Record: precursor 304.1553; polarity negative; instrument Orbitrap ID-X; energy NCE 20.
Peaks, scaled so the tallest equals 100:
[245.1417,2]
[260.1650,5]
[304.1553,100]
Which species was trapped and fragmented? [M-H]-. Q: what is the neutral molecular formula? C17H23NO4. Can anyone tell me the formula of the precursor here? C17H22NO4-. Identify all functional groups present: carboxylic acid; amide; methoxy; benzene ring. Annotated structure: COc1ccc(NC(=O)C2CCC(C)(C(=O)O)C2(C)C)cc1.
